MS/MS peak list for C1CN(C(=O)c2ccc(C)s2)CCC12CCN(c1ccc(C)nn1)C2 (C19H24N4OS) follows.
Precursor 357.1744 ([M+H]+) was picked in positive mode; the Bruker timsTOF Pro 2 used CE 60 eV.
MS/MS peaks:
- abundant (above 30% of base peak): 125.006
- less abundant (5-30%): 97.012 122.072
- low abundance (below 5%): 95.061
